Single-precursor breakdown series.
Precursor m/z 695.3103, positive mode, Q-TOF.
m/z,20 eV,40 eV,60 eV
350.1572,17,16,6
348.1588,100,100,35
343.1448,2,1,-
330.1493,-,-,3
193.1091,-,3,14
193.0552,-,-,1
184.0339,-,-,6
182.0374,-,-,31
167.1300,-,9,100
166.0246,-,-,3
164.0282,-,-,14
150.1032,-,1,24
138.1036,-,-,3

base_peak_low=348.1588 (C17H23ClN5O+); base_peak_high=167.1300 (C8H15N4+)
{"adduct": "[2M+H]+", "formula": "C17H22ClN5O", "smiles": "CCNc1ccc(Cl)cc1C(=O)NCCc1nnc2n1CCCC2"}
